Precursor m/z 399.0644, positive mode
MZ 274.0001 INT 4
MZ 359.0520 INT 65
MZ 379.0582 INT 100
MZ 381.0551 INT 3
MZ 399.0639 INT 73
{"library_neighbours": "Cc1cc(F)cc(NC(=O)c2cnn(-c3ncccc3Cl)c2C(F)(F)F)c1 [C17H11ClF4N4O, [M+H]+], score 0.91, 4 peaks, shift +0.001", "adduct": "[M+H]+", "formula": "C17H11ClF4N4O", "smiles": "Cc1ccc(F)c(NC(=O)c2cnn(-c3ncccc3Cl)c2C(F)(F)F)c1", "instrument": "Bruker timsTOF Pro 2", "collision_energy": "20 eV", "ccs": "183.3"}
